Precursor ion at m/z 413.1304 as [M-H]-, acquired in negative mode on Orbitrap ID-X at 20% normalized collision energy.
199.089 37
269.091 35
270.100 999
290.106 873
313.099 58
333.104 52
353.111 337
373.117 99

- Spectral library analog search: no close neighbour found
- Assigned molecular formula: C17H20F6N2O3
- Assign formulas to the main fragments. 373.117 C17H17F4N2O3-; 353.111 C17H16F3N2O3-; 333.104 C12H15F6N2O2-; 269.091 C13H12F3N2O-
- Assign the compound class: Benzene and substituted derivatives / Benzoic acids and derivatives
- Inferred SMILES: O=C(NCC1CCCCN1)c1cc(OCC(F)(F)F)ccc1OCC(F)(F)F
- What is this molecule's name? flecainide
